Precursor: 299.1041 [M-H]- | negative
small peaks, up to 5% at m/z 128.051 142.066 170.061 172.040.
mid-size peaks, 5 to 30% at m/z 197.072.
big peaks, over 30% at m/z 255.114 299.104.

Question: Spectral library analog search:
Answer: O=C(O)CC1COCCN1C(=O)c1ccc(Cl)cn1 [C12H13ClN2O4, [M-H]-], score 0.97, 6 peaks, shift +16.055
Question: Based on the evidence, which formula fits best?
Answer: C16H16N2O4
Question: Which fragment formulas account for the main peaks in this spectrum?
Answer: 255.114 C15H15N2O2-, 197.072 C12H9N2O-
Question: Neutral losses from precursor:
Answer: CO2 (carbon dioxide) to 255.114
Question: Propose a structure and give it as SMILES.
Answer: O=C(O)CC1COCCN1C(=O)c1ccc2ncccc2c1
Question: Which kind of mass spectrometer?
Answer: Bruker timsTOF Pro 2
Question: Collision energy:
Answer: 20 eV
Question: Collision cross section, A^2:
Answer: 170.4
